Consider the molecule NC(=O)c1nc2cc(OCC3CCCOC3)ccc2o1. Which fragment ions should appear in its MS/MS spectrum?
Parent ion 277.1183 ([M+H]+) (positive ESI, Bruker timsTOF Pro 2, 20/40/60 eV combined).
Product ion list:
ABUNDANT: 81.071 [C6H9+], 260.092 [C14H14NO4+], 277.119 [C14H17N2O4+] | LESS ABUNDANT: 79.055 [C6H7+], 106.029 [C6H4NO+], 109.029, 134.024 [C7H4NO2+], 136.040 [C7H6NO2+], 179.046 [C8H7N2O3+], 191.046 [C9H7N2O3+], 259.108 [C14H15N2O3+]
CCS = 169.1
